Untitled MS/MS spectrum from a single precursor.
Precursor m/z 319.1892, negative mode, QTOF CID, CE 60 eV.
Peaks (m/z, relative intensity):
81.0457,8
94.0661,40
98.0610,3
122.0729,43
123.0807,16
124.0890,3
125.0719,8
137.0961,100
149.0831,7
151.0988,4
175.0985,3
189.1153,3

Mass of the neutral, [M-H]- basis: 319.1892 + 1.0073 = 320.1965 Da
The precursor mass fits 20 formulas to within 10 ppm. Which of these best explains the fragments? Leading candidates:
C15H24N6O2 +1.3 ppm, 100%
C12H25FN6O3 -2.3 ppm, 96%
C14H28N2O6 +5.4 ppm, 99%
C13H23F3N6 +8.9 ppm, 97%
C15H29FN2O2S +9.7 ppm, 97%
Fragment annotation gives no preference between C15H24N6O2 and C14H28N2O6; C15H24N6O2 is the formula (+1.3 ppm, RDBE 7).
Fragment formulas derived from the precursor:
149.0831 C7H9N4-, loss of C8H14N2O2
125.0719 C6H9N2O-, loss of C9H14N4O
122.0729 C6H8N3-, loss of C9H15N3O2
94.0661 C6H8N-, loss of C9H15N5O2
81.0457 C4H5N2-, loss of C11H18N4O2
Fragmentation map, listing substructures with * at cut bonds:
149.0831 *N(*)Cc1n[nH]c(C(C)(C)C)n1
122.0729 *c1n[nH]c(C(C)(C)C)n1
The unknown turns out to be (2R,6R)-4-[(5-tert-butyl-1H-1,2,4-triazol-3-yl)methyl]-2-methyl-6-(5-methyl-1,3,4-oxadiazol-2-yl)morpholine; its formula is C15H24N6O2 and its SMILES is Cc1nnc(C2CN(Cc3n[nH]c(C(C)(C)C)n3)CC(C)O2)o1.
